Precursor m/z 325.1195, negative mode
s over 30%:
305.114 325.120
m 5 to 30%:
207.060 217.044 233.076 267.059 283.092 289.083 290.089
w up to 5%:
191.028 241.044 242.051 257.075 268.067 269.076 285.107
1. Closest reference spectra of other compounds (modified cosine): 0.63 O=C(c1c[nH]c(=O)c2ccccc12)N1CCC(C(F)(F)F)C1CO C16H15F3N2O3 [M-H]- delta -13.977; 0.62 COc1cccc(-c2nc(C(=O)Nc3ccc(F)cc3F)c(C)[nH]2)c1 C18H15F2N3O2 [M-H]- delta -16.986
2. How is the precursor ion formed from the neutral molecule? [M-H]-
3. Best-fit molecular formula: C16H20F2N2OS
4. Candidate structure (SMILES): CC(C)(C)c1cc2c(=O)[nH]c(C3CCCC(F)(F)C3)nc2s1
5. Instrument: Bruker timsTOF Pro 2
6. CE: 20/40/60 eV combined
7. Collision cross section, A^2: 182.4
